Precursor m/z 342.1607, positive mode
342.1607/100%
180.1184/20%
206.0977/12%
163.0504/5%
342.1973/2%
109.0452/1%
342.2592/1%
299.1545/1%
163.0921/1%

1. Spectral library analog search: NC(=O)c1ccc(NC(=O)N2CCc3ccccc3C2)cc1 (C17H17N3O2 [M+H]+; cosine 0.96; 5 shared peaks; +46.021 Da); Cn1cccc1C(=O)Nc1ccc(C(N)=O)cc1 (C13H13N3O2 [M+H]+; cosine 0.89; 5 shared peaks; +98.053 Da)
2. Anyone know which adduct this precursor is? [M+H]+
3. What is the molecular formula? C19H20FN3O2
4. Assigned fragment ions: 206.0977 C12H13FNO+, 180.1184 C11H15FN+, 163.0504 C8H7N2O2+
5. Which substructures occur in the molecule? amide, urea, benzene ring, pyrrolidine, aryl fluoride
6. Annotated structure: NC(=O)c1ccc(NC(=O)N2CCCC2Cc2ccc(F)cc2)cc1
7. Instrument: Orbitrap ID-X
8. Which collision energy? NCE 15
